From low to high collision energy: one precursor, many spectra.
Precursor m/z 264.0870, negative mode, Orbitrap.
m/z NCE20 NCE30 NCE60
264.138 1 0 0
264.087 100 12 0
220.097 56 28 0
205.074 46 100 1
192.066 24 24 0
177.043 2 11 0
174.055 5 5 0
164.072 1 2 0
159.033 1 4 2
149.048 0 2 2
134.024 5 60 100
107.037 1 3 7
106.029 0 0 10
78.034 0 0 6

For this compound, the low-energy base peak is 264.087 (C13H14NO5-) and the high-energy base peak is 134.024 (C7H4NO2-).
- Identify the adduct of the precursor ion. [M-H]-
- Major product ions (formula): 220.097 C12H14NO3-; 205.074 C11H11NO3-; 192.066 C10H10NO3-; 177.043 C9H7NO3-; 134.024 C7H4NO2-; 106.029 C6H4NO-
- Formula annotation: C13H15NO5
- Compound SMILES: COc1ccc(NC(=O)C2CCCO2)c(C(=O)O)c1
- Name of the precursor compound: 5-methoxy-2-[(2S)-oxolane-2-amido]benzoic acid
